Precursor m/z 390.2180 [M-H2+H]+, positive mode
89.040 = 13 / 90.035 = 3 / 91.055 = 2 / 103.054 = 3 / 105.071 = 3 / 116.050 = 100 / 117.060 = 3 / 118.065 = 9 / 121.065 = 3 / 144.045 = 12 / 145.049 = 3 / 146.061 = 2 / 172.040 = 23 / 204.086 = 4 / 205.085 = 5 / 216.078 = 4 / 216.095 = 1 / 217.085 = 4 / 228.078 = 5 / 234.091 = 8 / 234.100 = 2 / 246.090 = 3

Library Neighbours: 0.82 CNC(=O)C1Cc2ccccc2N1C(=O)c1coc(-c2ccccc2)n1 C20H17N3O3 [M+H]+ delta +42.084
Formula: C24H29N3O2
Smiles: CC1CCN(Cc2ccccc2CNC(=O)C2CC(=O)Nc3ccccc32)CC1
Instrument: Bruker timsTOF Pro 2
Collision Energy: 60 eV
Ccs: 197.2
